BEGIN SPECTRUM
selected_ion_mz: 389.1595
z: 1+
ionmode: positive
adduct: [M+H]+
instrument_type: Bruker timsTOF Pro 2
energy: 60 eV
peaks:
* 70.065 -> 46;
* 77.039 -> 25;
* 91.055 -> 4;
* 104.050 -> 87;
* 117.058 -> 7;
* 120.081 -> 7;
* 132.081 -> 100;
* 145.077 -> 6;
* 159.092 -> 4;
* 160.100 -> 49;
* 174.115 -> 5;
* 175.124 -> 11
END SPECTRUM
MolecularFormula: C20H19F3N4O
Assigned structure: FC(F)(F)c1cccc(-c2noc(CN3CCN(c4ccccc4)CC3)n2)c1
Putative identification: 1-phenyl-4-({3-[3-(trifluoromethyl)phenyl]-1,2,4-oxadiazol-5-yl}methyl)piperazine
